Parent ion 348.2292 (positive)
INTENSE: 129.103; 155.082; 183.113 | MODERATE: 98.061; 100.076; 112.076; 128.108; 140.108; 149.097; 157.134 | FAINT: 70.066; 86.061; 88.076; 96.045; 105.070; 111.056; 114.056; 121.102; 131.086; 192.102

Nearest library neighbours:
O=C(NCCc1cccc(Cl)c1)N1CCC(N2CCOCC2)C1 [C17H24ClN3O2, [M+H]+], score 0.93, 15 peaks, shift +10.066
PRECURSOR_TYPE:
[M+H]+
Which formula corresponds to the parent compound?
C19H29N3O3
Peak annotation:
183.113 C9H15N2O2+; 155.082 C7H11N2O2+; 129.103 C6H13N2O+
Report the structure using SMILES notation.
Cc1cc(CCNC(=O)N2CCC(N3CCOCC3)C2)cc(C)c1O
Which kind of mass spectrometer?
Bruker timsTOF Pro 2
CE:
40 eV
